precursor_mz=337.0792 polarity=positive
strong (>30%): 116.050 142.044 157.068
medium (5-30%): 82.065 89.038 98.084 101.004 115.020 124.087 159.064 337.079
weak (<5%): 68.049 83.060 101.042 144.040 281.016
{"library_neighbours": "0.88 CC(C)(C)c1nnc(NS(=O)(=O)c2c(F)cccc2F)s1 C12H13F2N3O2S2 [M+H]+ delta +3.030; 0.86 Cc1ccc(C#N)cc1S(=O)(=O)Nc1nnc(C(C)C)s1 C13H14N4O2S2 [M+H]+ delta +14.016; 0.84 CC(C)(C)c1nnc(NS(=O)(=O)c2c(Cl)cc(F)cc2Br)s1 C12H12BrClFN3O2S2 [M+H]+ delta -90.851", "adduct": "[M+H]+", "candidate_formulas": "C22H12N2S (-0.6 ppm), C20H14FO2P (+1.1 ppm), C14H16N4O2S2 (+1.4 ppm); 110 CHNOPSFCl formulas within 10 ppm", "formula": "C14H16N4O2S2", "groups": "nitrile; sulfonamide; benzene ring", "smiles": "Cc1cc(C#N)ccc1S(=O)(=O)Nc1nnc(C(C)(C)C)s1", "instrument": "Bruker timsTOF Pro 2", "collision_energy": "40 eV", "ccs": "181.2"}
